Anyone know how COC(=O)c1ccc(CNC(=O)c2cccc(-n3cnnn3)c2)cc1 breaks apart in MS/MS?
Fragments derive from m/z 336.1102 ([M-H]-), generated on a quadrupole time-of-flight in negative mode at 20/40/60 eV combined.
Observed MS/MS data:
mass_to_charge: 117.0466, relInt: 100; mass_to_charge: 308.1048, relInt: 82; mass_to_charge: 336.1104, relInt: 75, annotation: C17H14N5O3-; mass_to_charge: 116.0384, relInt: 55; mass_to_charge: 131.0615, relInt: 21; mass_to_charge: 264.1153, relInt: 20; mass_to_charge: 142.0412, relInt: 14; mass_to_charge: 104.0511, relInt: 14, annotation: C7H6N-; mass_to_charge: 190.0509, relInt: 13, annotation: C10H8NO3-; mass_to_charge: 115.0303, relInt: 9; mass_to_charge: 281.0938, relInt: 8; mass_to_charge: 135.0453, relInt: 7, annotation: C8H7O2-; mass_to_charge: 102.0347, relInt: 6, annotation: C7H4N-; mass_to_charge: 132.0456, relInt: 4, annotation: C8H6NO-; mass_to_charge: 174.0667, relInt: 3; mass_to_charge: 231.0801, relInt: 3; mass_to_charge: 120.0217, relInt: 3; mass_to_charge: 248.0826, relInt: 3; mass_to_charge: 145.0401, relInt: 2; mass_to_charge: 249.0900, relInt: 2
Ion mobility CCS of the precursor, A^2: 187.2
